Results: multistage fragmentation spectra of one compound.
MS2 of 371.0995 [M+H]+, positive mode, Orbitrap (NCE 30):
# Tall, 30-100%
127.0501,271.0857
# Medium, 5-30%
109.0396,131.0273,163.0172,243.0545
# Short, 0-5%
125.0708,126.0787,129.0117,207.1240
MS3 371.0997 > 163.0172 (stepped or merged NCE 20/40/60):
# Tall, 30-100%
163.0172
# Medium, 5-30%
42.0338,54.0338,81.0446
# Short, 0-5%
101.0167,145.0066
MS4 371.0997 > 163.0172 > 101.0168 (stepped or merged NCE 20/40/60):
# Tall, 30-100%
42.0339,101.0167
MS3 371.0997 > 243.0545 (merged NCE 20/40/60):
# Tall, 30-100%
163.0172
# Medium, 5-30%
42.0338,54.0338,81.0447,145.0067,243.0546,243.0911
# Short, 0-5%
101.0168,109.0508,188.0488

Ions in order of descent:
C12H18F3N4O4S+ -(C4H7F3O)-> C8H11N4O3S+
{"formula": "C12H17F3N4O4S", "smiles": "C1CCN(C(=O)OCC(F)(F)F)CCN1S(=O)(=O)c1cn(C)cn1"}
